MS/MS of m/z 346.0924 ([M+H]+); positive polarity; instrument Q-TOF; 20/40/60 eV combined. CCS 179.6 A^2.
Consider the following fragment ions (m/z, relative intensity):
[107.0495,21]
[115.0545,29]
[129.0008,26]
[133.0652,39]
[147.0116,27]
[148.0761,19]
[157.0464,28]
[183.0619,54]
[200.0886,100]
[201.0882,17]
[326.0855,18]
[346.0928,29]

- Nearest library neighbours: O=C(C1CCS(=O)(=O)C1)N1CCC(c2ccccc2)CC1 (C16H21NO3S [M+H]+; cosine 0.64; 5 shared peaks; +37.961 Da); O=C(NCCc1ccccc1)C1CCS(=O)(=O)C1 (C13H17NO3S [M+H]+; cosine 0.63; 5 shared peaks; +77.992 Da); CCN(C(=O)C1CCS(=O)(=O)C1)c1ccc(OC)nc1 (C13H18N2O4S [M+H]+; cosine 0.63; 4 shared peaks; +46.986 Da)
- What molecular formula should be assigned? C15H17F2NO4S
- Exercise: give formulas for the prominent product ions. 200.0886 C10H12F2NO+, 183.0619 C10H9F2O+, 157.0464 C8H7F2O+, 147.0116 C5H7O3S+, 133.0652 C9H9O+, 129.0008 C5H5O2S+, 115.0545 C9H7+, 107.0495 C7H7O+
- What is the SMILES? O=C(NC1CC1c1ccc(OC(F)F)cc1)C1CCS(=O)(=O)C1
- Library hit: N-[(1R,2S)-2-[4-(difluoromethoxy)phenyl]cyclopropyl]-1,1-dioxo-1lambda6-thiolane-3-carboxamide
